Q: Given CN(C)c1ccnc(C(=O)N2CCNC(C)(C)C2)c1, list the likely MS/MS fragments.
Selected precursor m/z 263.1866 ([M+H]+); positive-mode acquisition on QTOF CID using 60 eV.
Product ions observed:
77.0384 7, 78.0336 7, 79.0416 47,
80.0371 8, 80.0490 16, 81.0568 18,
92.0490 17, 93.0446 4, 93.0568 19,
94.0653 24, 95.0604 15, 104.0492 7,
105.0446 19, 106.0527 61, 119.0602 8,
121.0762 100, 132.0562 11, 148.0872 31,
176.0820 6, 192.1121 3
Collision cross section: 163.0
